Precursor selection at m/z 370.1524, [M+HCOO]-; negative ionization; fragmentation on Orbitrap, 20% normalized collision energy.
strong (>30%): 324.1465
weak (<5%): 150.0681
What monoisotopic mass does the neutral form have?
325.1539
Formulas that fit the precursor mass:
C17H19N5O2 (+1.0 ppm), C12H22F3N5S (-1.9 ppm), C11H25Cl2N7 (-2.0 ppm), C9H23N7O4S (+3.0 ppm); 15 CHNOPSFCl formulas within 5 ppm
Neutral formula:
C17H19N5O2
Formula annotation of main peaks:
324.1465 C17H18N5O2-
Q: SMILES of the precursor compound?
CCOc1cccc(CNc2nn[nH]n2)c1OCc1ccccc1
